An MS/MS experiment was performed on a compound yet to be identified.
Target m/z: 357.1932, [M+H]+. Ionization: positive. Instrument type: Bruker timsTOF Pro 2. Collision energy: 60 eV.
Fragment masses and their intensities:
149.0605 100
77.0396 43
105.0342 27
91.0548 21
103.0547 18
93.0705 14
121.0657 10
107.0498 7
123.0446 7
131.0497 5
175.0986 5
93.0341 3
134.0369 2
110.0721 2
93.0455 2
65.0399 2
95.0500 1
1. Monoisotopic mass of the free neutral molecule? 356.1848
2. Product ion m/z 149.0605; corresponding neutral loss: C10H16N4O
3. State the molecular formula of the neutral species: C19H24N4O3
4. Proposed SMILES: COC1CC(c2nc(C3CC3)n[nH]2)N(Cc2cccc3c2OCCO3)C1
